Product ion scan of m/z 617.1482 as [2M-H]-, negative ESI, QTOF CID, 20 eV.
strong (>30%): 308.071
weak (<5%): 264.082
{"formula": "C13H15N3O4S", "precursor_ion": "C26H29N6O8S2-", "rdbe": "8"}
